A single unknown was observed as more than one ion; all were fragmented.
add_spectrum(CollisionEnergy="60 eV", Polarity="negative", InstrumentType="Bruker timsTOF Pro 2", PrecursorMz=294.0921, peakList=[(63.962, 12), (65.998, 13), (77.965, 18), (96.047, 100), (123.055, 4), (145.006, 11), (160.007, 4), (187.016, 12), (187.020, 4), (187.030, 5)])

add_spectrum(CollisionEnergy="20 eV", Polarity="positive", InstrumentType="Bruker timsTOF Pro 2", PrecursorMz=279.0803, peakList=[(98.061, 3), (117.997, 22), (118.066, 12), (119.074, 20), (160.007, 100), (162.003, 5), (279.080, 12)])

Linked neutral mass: 295.0994 from 294.0921 as [M-H]-, 295.0996 from 279.0803 as [M+H-NH3]+
Determine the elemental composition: C13H17N3O3S. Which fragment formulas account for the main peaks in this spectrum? from the [M+H-NH3]+ precursor, 160.007 C5H6NO3S+, 119.074 C8H9N+, 118.066 C8H8N+, 117.997 C3H4NO2S+, 98.061 C5H8NO+. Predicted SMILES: Cc1noc(C)c1S(=O)(=O)NCC(N)c1ccccc1.
